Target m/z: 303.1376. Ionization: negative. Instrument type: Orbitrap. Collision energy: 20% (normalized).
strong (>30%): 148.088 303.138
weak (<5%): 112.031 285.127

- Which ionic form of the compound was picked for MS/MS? [M-H]-
- What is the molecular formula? C14H17FN6O
- Major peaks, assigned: 148.088 C8H10N3-
- Annotated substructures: pyrimidine, aryl fluoride
- 2D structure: Fc1cnc(NCC2CCC(c3nc(C4CC4)n[nH]3)O2)nc1
